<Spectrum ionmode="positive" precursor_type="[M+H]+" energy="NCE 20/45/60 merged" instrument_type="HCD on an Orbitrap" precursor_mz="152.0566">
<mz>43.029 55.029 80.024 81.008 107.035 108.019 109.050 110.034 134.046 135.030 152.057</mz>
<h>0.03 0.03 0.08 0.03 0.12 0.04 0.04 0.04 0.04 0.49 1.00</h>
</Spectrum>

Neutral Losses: H3N (ammonia) to 135.030; H2O (water) to 134.046
Formula: C5H5N5O
Smiles: Nc1[nH]c(=O)nc2nc[nH]c12
Name: Isoxanthopterin
